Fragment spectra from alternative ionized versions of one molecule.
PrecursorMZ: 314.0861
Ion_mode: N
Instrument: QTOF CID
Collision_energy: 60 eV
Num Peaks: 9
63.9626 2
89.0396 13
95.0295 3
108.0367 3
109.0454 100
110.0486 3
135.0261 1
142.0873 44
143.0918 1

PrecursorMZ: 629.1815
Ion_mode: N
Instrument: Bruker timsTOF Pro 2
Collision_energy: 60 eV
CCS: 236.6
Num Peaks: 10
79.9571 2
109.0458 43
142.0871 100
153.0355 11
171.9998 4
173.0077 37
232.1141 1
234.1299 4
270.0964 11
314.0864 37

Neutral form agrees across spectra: 315.0934 from 314.0861 as [M-H]-, 315.0944 from 629.1815 as [2M-H]-.
Question: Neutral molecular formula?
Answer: C14H18FNO4S
Question: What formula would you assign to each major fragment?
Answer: from the [2M-H]- precursor, 314.0864 C14H17FNO4S-; 270.0964 C13H17FNO2S-; 173.0077 C7H6FO2S-; 142.0871 C7H12NO2-; 109.0458 C7H6F-
Question: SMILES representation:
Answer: CC1CCCN(S(=O)(=O)Cc2cccc(F)c2)C1C(=O)O
